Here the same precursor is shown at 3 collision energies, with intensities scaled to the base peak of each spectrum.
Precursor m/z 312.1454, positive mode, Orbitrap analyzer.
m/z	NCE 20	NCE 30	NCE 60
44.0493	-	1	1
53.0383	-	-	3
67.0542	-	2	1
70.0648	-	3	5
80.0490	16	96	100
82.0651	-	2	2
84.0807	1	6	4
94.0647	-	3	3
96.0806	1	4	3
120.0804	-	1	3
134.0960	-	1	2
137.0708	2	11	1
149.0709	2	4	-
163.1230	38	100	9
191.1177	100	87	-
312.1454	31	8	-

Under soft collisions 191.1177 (C11H15N2O+) leads; under hard collisions 80.0490 (C5H6N+) leads.
{"adduct": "[M+H]+", "fragments": "191.1177 C11H15N2O+, 163.1230 C10H15N2+, 137.0708 C7H9N2O+, 80.0490 C5H6N+", "formula": "C16H17N5O2", "smiles": "N#Cc1nccnc1OC1CCCN(C(=O)Cn2cccc2)C1"}
